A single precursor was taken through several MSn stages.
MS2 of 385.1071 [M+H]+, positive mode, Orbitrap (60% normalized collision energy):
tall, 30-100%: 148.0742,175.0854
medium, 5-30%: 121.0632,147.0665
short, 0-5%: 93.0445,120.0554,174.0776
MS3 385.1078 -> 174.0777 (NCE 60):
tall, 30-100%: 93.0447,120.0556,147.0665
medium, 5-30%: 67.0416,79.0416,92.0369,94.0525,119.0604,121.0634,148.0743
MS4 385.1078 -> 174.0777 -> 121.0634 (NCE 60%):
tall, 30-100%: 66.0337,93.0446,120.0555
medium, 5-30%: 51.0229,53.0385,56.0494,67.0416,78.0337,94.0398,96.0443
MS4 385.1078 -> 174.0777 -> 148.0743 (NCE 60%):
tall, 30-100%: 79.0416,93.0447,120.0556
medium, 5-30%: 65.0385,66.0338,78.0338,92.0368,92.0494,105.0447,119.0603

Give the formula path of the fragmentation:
C17H17N6O3S+ -(C9H9NO3S)-> C8H8N5+ -(CN)-> C7H8N4+
{"formula": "C17H16N6O3S", "smiles": "Cn1cnnc1-c1cncc(NS(=O)(=O)c2ccc3c(c2)CCC(=O)N3)c1", "name": "N-[5-(4-methyl-4H-1,2,4-triazol-3-yl)pyridin-3-yl]-2-oxo-1,2,3,4-tetrahydroquinoline-6-sulfonamide"}
